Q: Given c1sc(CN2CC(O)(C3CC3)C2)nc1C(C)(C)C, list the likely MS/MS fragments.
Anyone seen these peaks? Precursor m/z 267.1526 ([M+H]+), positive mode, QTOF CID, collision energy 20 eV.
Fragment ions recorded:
267.153:100[C14H23N2OS+] 126.092:78[C7H12NO+] 154.069:58[C8H12NS+] 249.143:26[C14H21N2S+] 142.069:9[C7H12NS+] 108.081:6[C7H10N+] 96.081:4[C6H10N+] 156.070:4
